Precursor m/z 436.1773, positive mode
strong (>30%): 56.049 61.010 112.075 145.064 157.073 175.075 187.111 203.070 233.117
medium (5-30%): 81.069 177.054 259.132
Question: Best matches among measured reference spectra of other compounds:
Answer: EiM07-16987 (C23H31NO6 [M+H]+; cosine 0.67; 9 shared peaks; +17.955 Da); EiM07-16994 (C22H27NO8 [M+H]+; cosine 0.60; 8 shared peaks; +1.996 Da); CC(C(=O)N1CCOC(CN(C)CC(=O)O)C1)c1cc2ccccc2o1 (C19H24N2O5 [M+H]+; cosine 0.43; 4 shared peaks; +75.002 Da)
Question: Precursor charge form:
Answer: [M+H]+
Question: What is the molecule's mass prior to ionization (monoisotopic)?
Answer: 435.1716
Question: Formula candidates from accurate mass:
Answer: C17H27ClF5N3O2 (-2.7 ppm), C20H31F2NO3S2 (-3.0 ppm), C22H29NO6S (-3.5 ppm); 82 CHNOPSFCl formulas within 5 ppm
Question: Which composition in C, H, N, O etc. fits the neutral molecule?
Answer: C22H29NO6S
Question: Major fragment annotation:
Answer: 233.117 C14H17O3+, 203.070 C12H11O3+, 187.111 C13H15O+, 157.073 C7H11NO3+, 145.064 C10H9O+, 112.075 C6H10NO+, 61.010 C2H5S+, 56.049 C3H6N+
Question: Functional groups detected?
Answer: carboxylic acid; amide; thioether; benzene ring
Question: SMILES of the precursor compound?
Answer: c1(C)c(OC(C)C(=O)NC(CCSC)C(=O)O)ccc2c(CCCC)cc(=O)oc12
Question: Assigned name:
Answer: EiM07-16990
Question: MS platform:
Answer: Orbitrap ID-X
Question: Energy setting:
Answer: NCE 60%
